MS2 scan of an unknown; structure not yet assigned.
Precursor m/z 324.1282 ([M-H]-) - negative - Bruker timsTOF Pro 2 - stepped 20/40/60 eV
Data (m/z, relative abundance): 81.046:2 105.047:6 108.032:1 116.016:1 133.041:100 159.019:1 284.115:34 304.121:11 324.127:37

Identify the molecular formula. C14H17F2N5O2
Functional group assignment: urea, pyridine, pyrazole
Canonical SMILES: CN(Cc1cnn(C)c1)C(=O)Nc1cccc(OCC(F)F)n1
